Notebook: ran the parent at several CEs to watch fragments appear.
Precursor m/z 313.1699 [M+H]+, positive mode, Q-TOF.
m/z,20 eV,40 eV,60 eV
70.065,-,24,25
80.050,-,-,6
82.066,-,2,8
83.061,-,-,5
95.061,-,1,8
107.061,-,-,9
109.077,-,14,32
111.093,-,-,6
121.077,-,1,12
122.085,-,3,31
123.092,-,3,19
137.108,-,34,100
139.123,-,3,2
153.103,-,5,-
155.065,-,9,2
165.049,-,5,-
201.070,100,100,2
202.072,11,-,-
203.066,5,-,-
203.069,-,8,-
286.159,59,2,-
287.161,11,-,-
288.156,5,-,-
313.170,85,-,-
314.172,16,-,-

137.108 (C8H13N2+) becomes the base peak at high energy, while 201.070 (C8H13N2O2S+) holds that role at low energy.
fragments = 286.159 C13H24N3O2S+, 201.070 C8H13N2O2S+, 137.108 C8H13N2+, 123.092 C7H11N2+, 122.085 C7H10N2+, 121.077 C7H9N2+, 109.077 C6H9N2+
formula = C14H24N4O2S
smiles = CCc1nn(C)c(CC)c1S(=O)(=O)NC(C#N)C(C)(C)C
